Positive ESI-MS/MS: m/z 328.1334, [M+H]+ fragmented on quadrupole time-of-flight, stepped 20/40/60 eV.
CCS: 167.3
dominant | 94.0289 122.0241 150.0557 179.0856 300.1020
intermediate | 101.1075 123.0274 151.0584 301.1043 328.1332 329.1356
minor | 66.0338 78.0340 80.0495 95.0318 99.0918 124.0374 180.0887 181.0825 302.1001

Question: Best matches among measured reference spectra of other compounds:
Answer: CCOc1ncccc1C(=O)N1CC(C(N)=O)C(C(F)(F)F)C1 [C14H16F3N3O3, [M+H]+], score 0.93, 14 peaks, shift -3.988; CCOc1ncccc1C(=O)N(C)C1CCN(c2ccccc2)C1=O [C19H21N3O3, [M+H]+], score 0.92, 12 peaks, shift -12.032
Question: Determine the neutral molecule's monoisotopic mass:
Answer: 327.1253
Question: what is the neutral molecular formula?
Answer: C14H21N3O4S
Question: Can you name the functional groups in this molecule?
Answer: amide; sulfonamide; pyridine
Question: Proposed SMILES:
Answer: CCOc1ncccc1C(=O)N1CCCN(S(C)(=O)=O)CC1
